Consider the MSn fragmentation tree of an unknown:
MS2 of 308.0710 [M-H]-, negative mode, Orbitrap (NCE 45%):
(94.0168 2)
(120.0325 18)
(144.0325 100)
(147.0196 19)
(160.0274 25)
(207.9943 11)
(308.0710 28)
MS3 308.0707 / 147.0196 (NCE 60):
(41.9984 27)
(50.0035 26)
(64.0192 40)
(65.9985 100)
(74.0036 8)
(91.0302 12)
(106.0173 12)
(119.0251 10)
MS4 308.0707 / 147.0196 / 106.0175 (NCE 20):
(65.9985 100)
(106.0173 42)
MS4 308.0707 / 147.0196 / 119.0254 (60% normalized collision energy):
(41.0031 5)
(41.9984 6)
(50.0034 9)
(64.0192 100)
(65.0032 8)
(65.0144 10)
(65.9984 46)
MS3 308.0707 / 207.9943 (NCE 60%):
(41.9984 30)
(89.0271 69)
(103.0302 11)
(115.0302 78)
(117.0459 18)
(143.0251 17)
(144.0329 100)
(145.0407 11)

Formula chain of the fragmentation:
C13H14N3O4S-, minus C5H10NO gives C8H4N2O3S-
Q: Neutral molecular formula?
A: C13H15N3O4S
Q: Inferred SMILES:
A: O=c1cnc2cc(S(=O)(=O)N3CCCC(O)C3)ccc2[nH]1
